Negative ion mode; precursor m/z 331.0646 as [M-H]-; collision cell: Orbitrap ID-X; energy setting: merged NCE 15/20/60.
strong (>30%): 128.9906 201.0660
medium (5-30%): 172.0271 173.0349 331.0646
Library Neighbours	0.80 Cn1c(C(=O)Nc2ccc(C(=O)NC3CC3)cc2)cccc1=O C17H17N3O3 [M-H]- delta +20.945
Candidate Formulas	C10H11ClF2N8O (+1.9 ppm), C17H14ClFN2O2 (-2.7 ppm), C14H17FO6S (-3.3 ppm), C18H18ClO2P (-4.3 ppm), C10H13FN6O4S (+4.7 ppm); 47 CHNOPSFCl formulas within 5 ppm
Formula	C17H14ClFN2O2
Fragments	201.0660 C11H9N2O2-, 173.0349 C9H5N2O2-, 172.0271 C9H4N2O2-, 128.9906 C6H3ClF-
Rdbe	11
Smiles	c1(Cl)cccc(F)c1C(=O)Nc1ccc2c(c1)CC(=O)N2CC
